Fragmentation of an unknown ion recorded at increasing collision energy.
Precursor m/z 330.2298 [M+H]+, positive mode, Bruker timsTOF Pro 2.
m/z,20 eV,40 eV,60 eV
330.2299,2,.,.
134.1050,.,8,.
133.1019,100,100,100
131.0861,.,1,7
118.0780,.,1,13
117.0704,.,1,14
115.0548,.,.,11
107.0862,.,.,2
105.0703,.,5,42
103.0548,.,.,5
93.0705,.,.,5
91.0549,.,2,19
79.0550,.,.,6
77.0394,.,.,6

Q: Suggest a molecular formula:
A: C18H27N5O
Q: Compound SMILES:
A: COC1CCCN(c2nnnn2Cc2c(C)cc(C)cc2C)CC1
Q: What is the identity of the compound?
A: 4-methoxy-1-{1-[(2,4,6-trimethylphenyl)methyl]-1H-1,2,3,4-tetrazol-5-yl}azepane
